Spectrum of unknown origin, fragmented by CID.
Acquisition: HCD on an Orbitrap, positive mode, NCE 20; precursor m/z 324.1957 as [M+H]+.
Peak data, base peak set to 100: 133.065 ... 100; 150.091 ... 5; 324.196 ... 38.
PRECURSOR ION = C21H26NO2+
FRAGMENTS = 150.091 C9H12NO+; 133.065 C9H9O+
FORMULA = C21H25NO2
GROUPS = amide; benzene ring
SMILES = Cc1cc(C)cc(C(=O)NCC2(c3ccccc3)CCOCC2)c1
